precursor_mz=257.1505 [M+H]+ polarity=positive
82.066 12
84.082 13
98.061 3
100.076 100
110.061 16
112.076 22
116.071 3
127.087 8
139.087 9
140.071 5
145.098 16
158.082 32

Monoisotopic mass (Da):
256.1423
Give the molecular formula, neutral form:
C12H20N2O4
Major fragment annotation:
158.082 C7H12NO3+; 145.098 C6H13N2O2+; 139.087 C7H11N2O+; 112.076 C6H10NO+; 110.061 C6H8NO+; 100.076 C5H10NO+; 84.082 C5H10N+; 82.066 C5H8N+
Structurally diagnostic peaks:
84.082 = tetrahydropyridinium (piperidine type)
Proposed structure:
O(CC(=O)N1CCCC(O)(C(N)=O)C1)CC1CC1
MS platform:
Bruker timsTOF Pro 2
CE:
40 eV
